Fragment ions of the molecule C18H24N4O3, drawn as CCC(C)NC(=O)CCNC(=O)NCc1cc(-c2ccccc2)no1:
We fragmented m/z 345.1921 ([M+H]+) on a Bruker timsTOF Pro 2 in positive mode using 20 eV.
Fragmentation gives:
**large, > 30 %** 145.1343 [C7H17N2O+], 171.1137 [C8H15N2O2+], 175.0875 [C10H11N2O+]
**medium, 5–30 %** 115.0509 [C4H7N2O2+], 128.1074 [C7H14NO+], 158.0608 [C10H8NO+], 272.1037 [C14H14N3O3+]
**small, ≤ 5 %** 74.0966 [C4H12N+], 127.1234 [C7H15N2+], 201.0659 [C11H9N2O2+], 345.1921 [C18H25N4O3+]
